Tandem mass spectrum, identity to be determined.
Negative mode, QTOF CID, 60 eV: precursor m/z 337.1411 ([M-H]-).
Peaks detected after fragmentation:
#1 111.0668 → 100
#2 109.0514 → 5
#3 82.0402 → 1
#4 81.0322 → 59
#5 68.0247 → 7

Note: [M-H]- assumed; M = 337.1411 + 1.0073 = 338.1484 Da.
Got 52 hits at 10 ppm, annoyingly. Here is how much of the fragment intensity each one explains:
C12H19ClN10 +0.3 ppm, 100%
C17H18N6O2 -2.2 ppm, 100%
C15H17F3N6 +5.0 ppm, 100%
C11H24Cl2N8 -5.1 ppm, 100%
Tie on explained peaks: C17H18N6O2 vs C12H19ClN10. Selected C17H18N6O2 at -2.2 ppm, RDBE 12.
Going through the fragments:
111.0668 C4H7N4-, loss of C13H10N2O2
109.0514 C4H5N4-, loss of C13H12N2O2
68.0247 C2H2N3-, loss of C15H15N3O2
Fragment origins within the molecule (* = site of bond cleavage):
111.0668 *N(C)Cc1nnc[nH]1
109.0514 *N(C)Cc1nnc[nH]1
68.0247 *c1nnc[nH]1
Final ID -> CN(Cc1nnc[nH]1)C(=O)Nc1ccnc(OCc2ccccc2)c1 | C17H18N6O2
